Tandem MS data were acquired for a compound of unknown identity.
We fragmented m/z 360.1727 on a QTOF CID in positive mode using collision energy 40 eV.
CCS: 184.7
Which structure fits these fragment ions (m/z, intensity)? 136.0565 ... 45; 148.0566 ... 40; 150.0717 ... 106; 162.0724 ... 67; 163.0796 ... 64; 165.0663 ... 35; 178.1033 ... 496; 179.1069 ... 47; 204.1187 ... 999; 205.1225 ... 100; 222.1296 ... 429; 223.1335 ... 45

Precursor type [M+H]+; M(neutral) = 360.1727 - 1.0073 = 359.1654 Da.
Accurate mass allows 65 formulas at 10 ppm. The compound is C19H22FN3O3 (+2.5 ppm, 10 rings plus double bonds).
Breaking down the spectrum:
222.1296 C13H17FNO+, loss of C6H6N2O2
204.1187 C13H15FN+, loss of C6H8N2O3
178.1033 C11H13FN+, loss of C8H10N2O3
165.0663 C8H9N2O2+, loss of C11H14FNO
163.0796 C10H10FN+, loss of C9H13N2O3
162.0724 C10H9FN+, loss of C9H14N2O3
150.0717 C9H9FN+, loss of C10H14N2O3
148.0566 C9H7FN+, loss of C10H16N2O3
136.0565 C8H7FN+, loss of C11H16N2O3
Annotation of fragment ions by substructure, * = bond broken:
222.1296 *C(C)c1cc(F)ccc1N1CCC(O)CC1
204.1187 *C1CCN(c2ccc(F)cc2C(*)C)CC1
178.1033 *c1cc(F)ccc1N1CCC(*)CC1
165.0663 *C(C)NC(=O)c1ncccc1O
In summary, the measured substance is CC(NC(=O)c1ncccc1O)c1cc(F)ccc1N1CCC(O)CC1, of composition C19H22FN3O3.
